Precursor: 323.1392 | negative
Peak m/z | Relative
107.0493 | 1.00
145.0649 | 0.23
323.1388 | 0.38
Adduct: [M-H]-
Formula: C19H20N2O3
Rdbe: 11
Smiles: Cc1ccc(OCC(=O)NN=C2CCOc3c(C)cccc32)cc1
Name: N'-(8-methyl-2,3-dihydro-4H-chromen-4-ylidene)-2-(4-methylphenoxy)acetohydrazide
Instrument: Orbitrap ID-X
Collision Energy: 20% (normalized)
